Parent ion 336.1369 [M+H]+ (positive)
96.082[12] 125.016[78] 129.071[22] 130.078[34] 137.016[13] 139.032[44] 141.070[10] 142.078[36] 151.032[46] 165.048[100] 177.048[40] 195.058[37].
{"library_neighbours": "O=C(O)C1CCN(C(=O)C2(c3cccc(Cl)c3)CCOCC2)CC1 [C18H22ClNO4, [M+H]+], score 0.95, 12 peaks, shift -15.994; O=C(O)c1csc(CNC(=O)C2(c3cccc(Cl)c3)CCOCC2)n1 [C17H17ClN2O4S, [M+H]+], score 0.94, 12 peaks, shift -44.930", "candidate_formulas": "C11H21F4N3O2S (+1.7 ppm), C18H22ClNO3 (+2.4 ppm), C7H17F4N9S (+9.7 ppm); 58 CHNOPSFCl formulas within 10 ppm", "formula": "C18H22ClNO3", "smiles": "O=C(N1CC(O)C2(CC2)C1)C1(c2cccc(Cl)c2)CCOCC1", "instrument": "Bruker timsTOF Pro 2", "collision_energy": "40 eV", "ccs": "174.3"}
